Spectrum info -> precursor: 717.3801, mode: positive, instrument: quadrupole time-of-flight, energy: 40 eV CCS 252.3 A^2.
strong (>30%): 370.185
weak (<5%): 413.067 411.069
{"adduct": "[2M+Na]+", "formula": "C17H25N5O3", "fragments": "370.185 C17H25N5NaO3+"}
